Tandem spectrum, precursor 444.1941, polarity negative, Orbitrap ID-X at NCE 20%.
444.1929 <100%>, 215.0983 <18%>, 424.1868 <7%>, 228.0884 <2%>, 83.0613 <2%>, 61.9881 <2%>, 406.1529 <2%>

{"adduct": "[M-H]-", "formula": "C24H24FN7O", "precursor_ion": "C24H23FN7O-", "fragments": "424.1868 C24H22N7O-, 215.0983 C13H12FN2-", "neutral_losses": "FH (hydrogen fluoride) to 424.1868", "groups": "amide, benzene ring, pyridine, imidazole, aryl fluoride", "smiles": "Cc1cc(F)c(C(=O)Nc2cccc(-c3nncn3C(C)C)n2)cc1-n1cnc(C2CC2)c1", "name": "Selonsertib"}
